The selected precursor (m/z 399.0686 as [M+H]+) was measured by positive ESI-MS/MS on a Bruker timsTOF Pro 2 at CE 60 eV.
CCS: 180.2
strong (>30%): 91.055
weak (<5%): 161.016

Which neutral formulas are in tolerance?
C15H16FN4O4PS (-0.2 ppm), C19H15ClN4O2S (+2.3 ppm), C9H12F6N6O3S (+4.4 ppm), C9H16ClF4N6O3P (-8.3 ppm); 242 CHNOPSFCl formulas within 10 ppm
Formula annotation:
C19H15ClN4O2S
Telltale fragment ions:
91.055 = benzyl/tropylium
What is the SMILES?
O=S(=O)(Nc1nncn1Cc1ccccc1)c1ccc(Cl)c2ccccc12
